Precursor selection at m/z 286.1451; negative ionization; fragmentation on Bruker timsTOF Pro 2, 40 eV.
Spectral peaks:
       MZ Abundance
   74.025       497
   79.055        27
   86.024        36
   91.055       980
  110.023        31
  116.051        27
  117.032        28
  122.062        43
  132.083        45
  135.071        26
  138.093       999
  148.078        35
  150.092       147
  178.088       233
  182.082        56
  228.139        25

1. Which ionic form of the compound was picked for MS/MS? [M-H]-
2. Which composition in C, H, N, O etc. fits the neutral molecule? C17H21NO3
3. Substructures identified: carboxylic acid, amide, benzene ring
4. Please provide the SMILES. O=C(O)CN(CCc1ccccc1)C(=O)C1CC=CCC1
